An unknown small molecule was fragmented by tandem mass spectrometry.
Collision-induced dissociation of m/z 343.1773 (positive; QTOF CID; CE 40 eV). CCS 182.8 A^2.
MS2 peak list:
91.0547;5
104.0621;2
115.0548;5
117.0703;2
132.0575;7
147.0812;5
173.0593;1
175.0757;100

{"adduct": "[M+H]+", "formula": "C18H22N4O3", "name": "5-[(2S,4R)-1-(3-cyclopropyl-4-methoxybenzoyl)-4-methoxypyrrolidin-2-yl]-1H-1,2,4-triazole", "smiles": "COc1ccc(C(=O)N2CC(OC)CC2c2ncn[nH]2)cc1C1CC1"}
